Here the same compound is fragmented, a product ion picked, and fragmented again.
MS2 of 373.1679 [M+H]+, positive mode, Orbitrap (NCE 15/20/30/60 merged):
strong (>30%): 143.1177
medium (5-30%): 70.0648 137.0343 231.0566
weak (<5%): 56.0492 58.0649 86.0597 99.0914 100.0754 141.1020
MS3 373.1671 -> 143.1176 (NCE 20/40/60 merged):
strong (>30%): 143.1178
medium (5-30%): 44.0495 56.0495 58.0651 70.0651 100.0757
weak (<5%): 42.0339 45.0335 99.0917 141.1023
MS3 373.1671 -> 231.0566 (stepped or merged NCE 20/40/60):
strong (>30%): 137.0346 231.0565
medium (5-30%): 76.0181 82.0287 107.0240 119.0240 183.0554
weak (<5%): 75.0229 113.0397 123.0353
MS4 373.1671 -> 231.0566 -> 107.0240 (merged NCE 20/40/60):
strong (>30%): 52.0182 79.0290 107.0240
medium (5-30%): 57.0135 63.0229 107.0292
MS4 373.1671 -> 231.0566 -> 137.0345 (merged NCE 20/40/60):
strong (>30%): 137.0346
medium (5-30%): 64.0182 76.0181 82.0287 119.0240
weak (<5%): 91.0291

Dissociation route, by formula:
C19H22FN4O3+ -(C12H7FN2O2)-> C7H15N2O+
C19H22FN4O3+ -(C7H14N2O)-> C12H8FN2O2+ -(C7H5FO)-> C5H3N2O+
C19H22FN4O3+ -(C7H14N2O)-> C12H8FN2O2+ -(C6H3F)-> C6H5N2O2+
FORMULA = C19H21FN4O3
SMILES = C1C2COCCN2CCN1C(=O)Nc1ccc(Oc2ccc(F)cc2)nc1
